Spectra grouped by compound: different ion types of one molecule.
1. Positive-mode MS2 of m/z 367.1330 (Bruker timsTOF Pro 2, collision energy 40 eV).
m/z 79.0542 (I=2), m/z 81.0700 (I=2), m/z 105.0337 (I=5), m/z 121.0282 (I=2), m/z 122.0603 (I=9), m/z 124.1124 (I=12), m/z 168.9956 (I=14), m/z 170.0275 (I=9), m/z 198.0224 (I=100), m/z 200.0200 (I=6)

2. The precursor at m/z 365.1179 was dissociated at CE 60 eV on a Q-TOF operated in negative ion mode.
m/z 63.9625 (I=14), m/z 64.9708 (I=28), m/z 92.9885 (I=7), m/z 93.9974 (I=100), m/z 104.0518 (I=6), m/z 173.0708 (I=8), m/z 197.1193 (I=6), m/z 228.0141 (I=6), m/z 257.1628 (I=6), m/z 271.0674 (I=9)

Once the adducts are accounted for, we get 366.1257 from 367.1330 as [M+H]+; 366.1252 from 365.1179 as [M-H]-.
1. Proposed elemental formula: C17H22N2O5S
2. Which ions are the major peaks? from the [M-H]- precursor, 104.0518 C7H6N-, 93.9974 CH4NO2S-, 92.9885 CH3NO2S-, 64.9708 HO2S-, 63.9625 O2S-
3. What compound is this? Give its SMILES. CNS(=O)(=O)c1cccc(C(=O)N2C(C(=O)O)CC3CCCCC32)c1
